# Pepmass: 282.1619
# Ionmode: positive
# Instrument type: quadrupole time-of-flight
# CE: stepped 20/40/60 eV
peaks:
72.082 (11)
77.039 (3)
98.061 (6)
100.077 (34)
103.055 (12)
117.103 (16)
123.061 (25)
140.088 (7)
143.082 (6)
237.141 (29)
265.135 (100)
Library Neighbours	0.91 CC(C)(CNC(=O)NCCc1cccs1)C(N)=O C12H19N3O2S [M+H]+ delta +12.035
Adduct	[M+H]+
Formula	C14H20FN3O2
Groups	amide; urea; benzene ring; aryl fluoride
Smiles	CC(C)(CNC(=O)NCCc1ccc(F)cc1)C(N)=O
